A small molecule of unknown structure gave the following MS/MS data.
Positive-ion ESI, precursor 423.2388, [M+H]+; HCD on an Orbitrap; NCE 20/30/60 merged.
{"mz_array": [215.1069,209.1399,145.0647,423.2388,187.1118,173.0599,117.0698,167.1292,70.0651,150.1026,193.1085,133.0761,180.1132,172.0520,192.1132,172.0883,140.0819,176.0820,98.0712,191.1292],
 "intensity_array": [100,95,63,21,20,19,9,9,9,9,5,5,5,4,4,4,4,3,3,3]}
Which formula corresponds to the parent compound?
C24H30N4O3
Any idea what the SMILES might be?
c1(NC(C)=O)cn[nH]c1C1CCCN(C(=O)Cc2coc3cc(C)c(C(C)C)cc23)C1
